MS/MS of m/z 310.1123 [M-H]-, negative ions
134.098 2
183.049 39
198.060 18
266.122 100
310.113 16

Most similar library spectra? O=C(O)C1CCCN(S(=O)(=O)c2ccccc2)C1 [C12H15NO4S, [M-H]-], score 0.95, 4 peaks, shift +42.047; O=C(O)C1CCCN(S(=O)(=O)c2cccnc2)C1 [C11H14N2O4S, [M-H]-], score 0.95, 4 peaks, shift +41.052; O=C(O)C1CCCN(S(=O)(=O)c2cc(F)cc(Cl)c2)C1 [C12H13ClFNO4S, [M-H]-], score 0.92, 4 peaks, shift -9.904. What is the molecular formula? C15H21NO4S. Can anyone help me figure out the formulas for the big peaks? 266.122 C14H20NO2S-, 198.060 C9H12NO2S-, 183.049 C9H11O2S-. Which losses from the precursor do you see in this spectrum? CO2 (carbon dioxide) to 266.122. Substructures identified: carboxylic acid; sulfonamide; benzene ring; piperidine. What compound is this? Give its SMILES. CC(C)c1ccc(S(=O)(=O)N2CCCC(C(=O)O)C2)cc1. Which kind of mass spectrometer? Bruker timsTOF Pro 2. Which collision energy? stepped 20/40/60 eV. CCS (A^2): 180.2.
